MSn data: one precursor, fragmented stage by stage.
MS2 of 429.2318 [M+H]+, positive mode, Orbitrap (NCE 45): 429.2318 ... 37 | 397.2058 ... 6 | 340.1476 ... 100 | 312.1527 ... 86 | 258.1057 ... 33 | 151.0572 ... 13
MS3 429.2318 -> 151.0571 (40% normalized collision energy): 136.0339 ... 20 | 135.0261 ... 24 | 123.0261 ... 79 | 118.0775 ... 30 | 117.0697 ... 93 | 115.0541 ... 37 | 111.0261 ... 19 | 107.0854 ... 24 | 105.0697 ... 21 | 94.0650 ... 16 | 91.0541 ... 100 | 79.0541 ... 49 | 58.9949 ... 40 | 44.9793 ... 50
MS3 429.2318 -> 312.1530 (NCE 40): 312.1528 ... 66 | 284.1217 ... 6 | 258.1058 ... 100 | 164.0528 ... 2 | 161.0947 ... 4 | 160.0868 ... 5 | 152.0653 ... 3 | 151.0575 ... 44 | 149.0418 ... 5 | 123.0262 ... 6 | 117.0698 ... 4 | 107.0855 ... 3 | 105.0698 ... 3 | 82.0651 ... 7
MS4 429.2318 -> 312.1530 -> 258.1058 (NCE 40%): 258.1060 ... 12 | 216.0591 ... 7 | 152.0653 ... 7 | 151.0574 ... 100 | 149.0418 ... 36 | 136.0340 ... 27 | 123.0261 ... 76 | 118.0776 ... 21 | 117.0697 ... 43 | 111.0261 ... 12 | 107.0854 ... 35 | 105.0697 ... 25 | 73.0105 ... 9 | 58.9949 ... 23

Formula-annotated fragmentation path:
C23H33N4O2S+ -(C14H22N4O2)-> C9H11S+
C23H33N4O2S+ -(C5H11NO2)-> C18H22N3S+ -(C4H6)-> C14H16N3S+
Q: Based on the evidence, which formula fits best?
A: C23H32N4O2S
Q: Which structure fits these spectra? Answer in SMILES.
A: c1cc(C(C)C)ccc1Sc1ccc(N2CCC(C(=O)NCCCOC)CC2)nn1
Q: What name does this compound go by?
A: N-(3-METHOXYPROPYL)-1-(6-{[4-(PROPAN-2-YL)PHENYL]SULFANYL}PYRIDAZIN-3-YL)PIPERIDINE-4-CARBOXAMIDE
